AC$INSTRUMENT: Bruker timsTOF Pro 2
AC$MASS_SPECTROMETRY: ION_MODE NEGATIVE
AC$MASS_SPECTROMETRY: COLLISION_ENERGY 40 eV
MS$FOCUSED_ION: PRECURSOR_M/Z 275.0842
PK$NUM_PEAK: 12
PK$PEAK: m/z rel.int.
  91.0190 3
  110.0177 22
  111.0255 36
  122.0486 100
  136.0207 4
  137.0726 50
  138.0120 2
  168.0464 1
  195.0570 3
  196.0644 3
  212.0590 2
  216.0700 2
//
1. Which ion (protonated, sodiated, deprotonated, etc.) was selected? [M-H]-
2. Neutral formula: C14H13FN2O3
3. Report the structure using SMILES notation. COc1ncc(C)cc1NC(=O)c1ccc(O)cc1F
